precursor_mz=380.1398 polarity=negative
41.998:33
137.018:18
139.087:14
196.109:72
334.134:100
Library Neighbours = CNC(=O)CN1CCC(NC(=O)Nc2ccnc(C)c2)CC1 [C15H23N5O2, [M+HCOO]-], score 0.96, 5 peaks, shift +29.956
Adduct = [M+HCOO]-
Formula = C15H21N5O2S
Fragments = 334.134 C15H20N5O2S-, 196.109 C9H14N3O2-, 139.087 C7H11N2O-, 137.018 C6H5N2S-, 41.998 CNO-
Smiles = CNC(=O)CN1CCC(NC(=O)c2sc3nccn3c2C)CC1
Instrument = Orbitrap ID-X
Collision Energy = 20% (normalized)
